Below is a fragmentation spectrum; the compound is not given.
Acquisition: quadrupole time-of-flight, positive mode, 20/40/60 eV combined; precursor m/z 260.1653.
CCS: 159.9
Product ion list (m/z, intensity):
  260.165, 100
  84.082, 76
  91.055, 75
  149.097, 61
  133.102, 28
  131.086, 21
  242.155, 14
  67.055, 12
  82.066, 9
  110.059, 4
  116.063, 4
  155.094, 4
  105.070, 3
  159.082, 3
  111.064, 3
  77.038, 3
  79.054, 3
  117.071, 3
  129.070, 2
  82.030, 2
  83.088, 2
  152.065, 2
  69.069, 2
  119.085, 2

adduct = [M+H-CH3OH]+
precursor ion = C16H22NO2+
fragments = 149.097 C10H13O+, 91.055 C7H7+, 84.082 C5H10N+
diagnostic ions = 91.055 = benzyl/tropylium
formula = C17H25NO3
name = 2-hydroxy-N-[(1-methoxycyclobutyl)methyl]-2-methyl-3-phenylbutanamide
smiles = COC1(CNC(=O)C(C)(O)C(C)c2ccccc2)CCC1
